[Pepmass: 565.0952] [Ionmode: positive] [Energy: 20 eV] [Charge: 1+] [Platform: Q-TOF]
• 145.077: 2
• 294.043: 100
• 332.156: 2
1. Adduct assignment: [2M+Na]+
2. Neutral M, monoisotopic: 271.0528
3. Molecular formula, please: C12H9N5OS
4. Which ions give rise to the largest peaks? 294.043 C12H9N5NaOS+
